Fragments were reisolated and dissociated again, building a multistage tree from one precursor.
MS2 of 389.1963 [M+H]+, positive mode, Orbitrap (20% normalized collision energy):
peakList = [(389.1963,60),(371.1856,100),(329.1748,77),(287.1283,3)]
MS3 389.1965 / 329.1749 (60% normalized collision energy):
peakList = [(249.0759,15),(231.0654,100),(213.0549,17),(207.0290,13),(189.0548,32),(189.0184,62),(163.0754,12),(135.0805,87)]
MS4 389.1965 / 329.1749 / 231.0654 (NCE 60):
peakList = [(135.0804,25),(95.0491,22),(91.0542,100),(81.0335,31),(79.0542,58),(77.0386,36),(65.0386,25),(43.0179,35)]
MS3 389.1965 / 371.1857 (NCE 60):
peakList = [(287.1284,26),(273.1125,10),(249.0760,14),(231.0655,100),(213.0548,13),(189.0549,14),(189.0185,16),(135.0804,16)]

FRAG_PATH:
C22H29O6+, minus C2H4O2 gives C20H25O4+, minus C7H14 gives C13H11O4+
C22H29O6+, minus H2O gives C22H27O5+
formula	C22H28O6
class	Benzopyrans / 1-benzopyrans
smiles	C1=CC(C)(C)Oc2c1c(O)c1c(c2C(CCC)CC(=O)O)OC(C)C(C)C1=O
name	Isoapetalic acid
reported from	Calophyllum pinetorum, Calophyllum blancoi, Calophyllum apetalum, Calophyllum membranaceum, among others
